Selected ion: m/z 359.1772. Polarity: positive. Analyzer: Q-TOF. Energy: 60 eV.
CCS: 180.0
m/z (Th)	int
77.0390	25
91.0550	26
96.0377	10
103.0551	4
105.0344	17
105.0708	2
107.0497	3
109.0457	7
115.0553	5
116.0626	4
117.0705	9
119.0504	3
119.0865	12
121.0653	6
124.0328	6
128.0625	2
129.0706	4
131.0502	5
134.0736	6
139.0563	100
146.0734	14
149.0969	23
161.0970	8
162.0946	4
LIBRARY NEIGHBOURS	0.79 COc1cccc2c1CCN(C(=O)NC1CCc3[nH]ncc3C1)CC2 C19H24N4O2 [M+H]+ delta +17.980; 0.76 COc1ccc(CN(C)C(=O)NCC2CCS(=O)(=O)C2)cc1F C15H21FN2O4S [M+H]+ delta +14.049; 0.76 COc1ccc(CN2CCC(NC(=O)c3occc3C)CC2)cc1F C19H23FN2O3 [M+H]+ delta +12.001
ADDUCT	[M+H]+
CANDIDATE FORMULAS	C13H29ClFN4O2P (-0.4 ppm), C20H23FN2O3 (+1.8 ppm), C12H28ClFN6OS (-5.2 ppm), C16H32Cl2O4 (+6.0 ppm), C20H26ClF3 (+6.7 ppm); 67 CHNOPSFCl formulas within 10 ppm
FORMULA	C20H23FN2O3
FRAGMENTS	139.0563 C8H8FO+; 121.0653 C8H9O+; 109.0457 C7H6F+; 96.0377 C6H5F+; 77.0390 C6H5+
RDBE	10
SMILES	COc1ccc2c(c1)CCN(C(=O)NCc1ccc(OC)c(F)c1)CC2
NAME	N-[(3-fluoro-4-methoxyphenyl)methyl]-7-methoxy-2,3,4,5-tetrahydro-1H-3-benzazepine-3-carboxamide
